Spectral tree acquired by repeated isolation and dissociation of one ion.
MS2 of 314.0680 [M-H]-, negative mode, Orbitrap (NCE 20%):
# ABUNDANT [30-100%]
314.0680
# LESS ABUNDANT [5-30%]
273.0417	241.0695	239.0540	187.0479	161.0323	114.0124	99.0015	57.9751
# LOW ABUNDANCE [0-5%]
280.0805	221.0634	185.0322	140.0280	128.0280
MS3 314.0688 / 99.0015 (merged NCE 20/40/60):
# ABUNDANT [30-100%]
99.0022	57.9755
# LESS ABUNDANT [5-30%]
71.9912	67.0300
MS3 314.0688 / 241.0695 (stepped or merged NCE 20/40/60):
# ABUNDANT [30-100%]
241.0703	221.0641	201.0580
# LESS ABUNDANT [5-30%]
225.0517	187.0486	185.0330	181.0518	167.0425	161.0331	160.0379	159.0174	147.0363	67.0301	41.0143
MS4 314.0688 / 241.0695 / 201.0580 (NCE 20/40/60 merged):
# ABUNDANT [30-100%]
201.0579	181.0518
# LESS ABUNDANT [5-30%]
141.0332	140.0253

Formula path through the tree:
C12H11F3N5S-, minus C9H8F3N3 gives C3H3N2S-
{"formula": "C12H12F3N5S", "name": "N-[1-(5-Methyl-1,3,4-thiadiazol-2-yl)azetidin-3-yl]-5-(trifluoromethyl)pyridin-2-amine", "smiles": "Cc1nnc(N2CC(Nc3ccc(C(F)(F)F)cn3)C2)s1"}
